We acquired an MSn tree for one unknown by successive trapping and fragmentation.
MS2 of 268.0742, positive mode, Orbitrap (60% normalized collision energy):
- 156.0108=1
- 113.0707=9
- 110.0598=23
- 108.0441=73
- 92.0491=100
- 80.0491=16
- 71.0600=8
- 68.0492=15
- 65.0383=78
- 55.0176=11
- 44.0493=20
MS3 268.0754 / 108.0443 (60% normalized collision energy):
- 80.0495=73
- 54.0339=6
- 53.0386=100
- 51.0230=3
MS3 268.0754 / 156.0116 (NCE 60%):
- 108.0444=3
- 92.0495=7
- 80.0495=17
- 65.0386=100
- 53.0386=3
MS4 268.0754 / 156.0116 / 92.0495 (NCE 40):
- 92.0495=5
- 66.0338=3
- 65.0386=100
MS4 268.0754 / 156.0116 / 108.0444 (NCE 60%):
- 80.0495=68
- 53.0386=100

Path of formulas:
C11H14N3O3S+, minus C5H8N2O gives C6H6NO2S+, minus O2S gives C6H6N+
C11H14N3O3S+, minus C5H8N2O gives C6H6NO2S+, minus OS gives C6H6NO+
adduct: [M+H]+
formula: C11H13N3O3S
class: Benzenesulfonamides
smiles: n1oc(NS(=O)(=O)c2ccc(N)cc2)c(C)c1C
name: sulfisoxazole
